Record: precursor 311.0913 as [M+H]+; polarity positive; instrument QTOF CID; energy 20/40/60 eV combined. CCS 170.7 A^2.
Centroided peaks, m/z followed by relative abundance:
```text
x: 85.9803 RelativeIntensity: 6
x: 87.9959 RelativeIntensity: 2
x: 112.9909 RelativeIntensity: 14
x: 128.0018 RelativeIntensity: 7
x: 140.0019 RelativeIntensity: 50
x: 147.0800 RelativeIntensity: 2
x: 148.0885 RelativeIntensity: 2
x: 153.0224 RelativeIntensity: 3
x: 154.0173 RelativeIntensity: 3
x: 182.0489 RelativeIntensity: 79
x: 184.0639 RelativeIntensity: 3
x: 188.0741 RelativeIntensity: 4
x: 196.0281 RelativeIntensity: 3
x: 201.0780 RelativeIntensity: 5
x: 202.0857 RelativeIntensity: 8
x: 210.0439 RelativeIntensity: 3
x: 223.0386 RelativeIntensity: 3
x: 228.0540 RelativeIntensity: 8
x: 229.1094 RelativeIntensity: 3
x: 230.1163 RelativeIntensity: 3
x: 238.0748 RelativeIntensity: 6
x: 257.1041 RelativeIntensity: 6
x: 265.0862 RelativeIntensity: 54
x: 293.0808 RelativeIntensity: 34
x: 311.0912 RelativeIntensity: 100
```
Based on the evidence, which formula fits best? C13H15ClN4O3
Give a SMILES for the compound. O=C(NC1(C(=O)O)CC1)c1nc(N2CCCC2)ncc1Cl
